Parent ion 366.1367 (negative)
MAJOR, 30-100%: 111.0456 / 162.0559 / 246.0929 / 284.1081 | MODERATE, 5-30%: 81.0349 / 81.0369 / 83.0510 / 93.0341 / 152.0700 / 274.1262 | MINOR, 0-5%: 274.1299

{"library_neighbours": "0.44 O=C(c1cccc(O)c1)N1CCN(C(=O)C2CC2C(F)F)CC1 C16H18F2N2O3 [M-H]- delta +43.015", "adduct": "[M+HCOO]-", "formula": "C17H20FNO4", "precursor_ion": "C18H21FNO6-", "fragments": "284.1081 C17H15FNO2-; 246.0929 C17H12NO-; 162.0559 C9H8NO2-; 111.0456 C6H7O2-; 81.0349 C5H5O-", "smiles": "O=C(NC1CC(c2ccccc2F)C1)C1=CC(O)C(O)C(O)C1", "name": "(3R,4S,5R)-3,4,5-trihydroxy-N-[(1r,3r)-3-(2-fluorophenyl)cyclobutyl]cyclohex-1-ene-1-carboxamide", "instrument": "Bruker timsTOF Pro 2", "collision_energy": "40 eV", "ccs": "188.9"}
